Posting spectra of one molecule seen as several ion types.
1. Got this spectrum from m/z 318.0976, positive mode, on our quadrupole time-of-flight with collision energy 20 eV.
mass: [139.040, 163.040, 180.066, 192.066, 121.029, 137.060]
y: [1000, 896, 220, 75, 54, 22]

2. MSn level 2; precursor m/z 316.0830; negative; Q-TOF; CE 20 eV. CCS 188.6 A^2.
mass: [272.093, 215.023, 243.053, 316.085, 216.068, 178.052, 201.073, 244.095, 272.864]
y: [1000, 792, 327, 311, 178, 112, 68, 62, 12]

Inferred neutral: 317.0903 from 318.0976 as [M+H]+, 317.0903 from 316.0830 as [M-H]-
- Which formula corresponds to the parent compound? C16H15NO6
- Peak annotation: from the [M-H]- precursor, 272.093 C15H14NO4-, 243.053 C13H9NO4-, 216.068 C12H10NO3-, 178.052 C9H8NO3-
- Please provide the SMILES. C1COc2cc(C(=O)NCc3cc(C(=O)O)c(C)o3)ccc2O1
- What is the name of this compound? 5-{[(2,3-dihydro-1,4-benzodioxin-6-yl)formamido]methyl}-2-methylfuran-3-carboxylic acid
